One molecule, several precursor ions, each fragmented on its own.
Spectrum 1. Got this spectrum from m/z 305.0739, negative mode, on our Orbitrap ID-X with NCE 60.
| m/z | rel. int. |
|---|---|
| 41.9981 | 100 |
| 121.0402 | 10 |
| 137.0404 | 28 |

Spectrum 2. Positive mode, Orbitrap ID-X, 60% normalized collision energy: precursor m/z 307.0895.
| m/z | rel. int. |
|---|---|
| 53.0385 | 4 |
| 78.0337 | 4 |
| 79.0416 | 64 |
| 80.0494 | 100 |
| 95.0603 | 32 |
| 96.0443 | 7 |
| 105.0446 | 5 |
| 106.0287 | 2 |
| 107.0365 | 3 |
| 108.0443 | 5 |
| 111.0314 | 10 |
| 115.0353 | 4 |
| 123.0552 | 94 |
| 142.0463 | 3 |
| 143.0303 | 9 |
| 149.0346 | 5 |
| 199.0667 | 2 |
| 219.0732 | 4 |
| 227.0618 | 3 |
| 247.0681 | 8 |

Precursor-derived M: 306.0812 from 305.0739 as [M-H]-, 306.0822 from 307.0895 as [M+H]+.
Proposed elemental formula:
C15H12F2N2O3
Formula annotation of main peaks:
from the [M+H]+ precursor, 247.0681 C13H9F2N2O+, 123.0552 C6H7N2O+, 95.0603 C5H7N2+, 80.0494 C5H6N+, 79.0416 C5H5N+
Output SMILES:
O=C(O)CC(NC(=O)c1ccncc1)c1ccc(F)cc1F
